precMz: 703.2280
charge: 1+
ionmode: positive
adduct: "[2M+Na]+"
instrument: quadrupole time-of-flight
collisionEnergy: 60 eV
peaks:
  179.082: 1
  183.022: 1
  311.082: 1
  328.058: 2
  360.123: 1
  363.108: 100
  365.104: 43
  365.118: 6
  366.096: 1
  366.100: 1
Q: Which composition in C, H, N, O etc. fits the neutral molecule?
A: C16H21ClN2O4
Q: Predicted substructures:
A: amide, tertiary amine, benzene ring, aryl chloride
Q: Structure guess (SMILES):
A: NC(=O)CN(Cc1cc(Cl)c2c(c1)OCCO2)CC1CCCO1
Q: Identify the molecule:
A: 2-{[(8-chloro-2,3-dihydro-1,4-benzodioxin-6-yl)methyl][(oxolan-2-yl)methyl]amino}acetamide
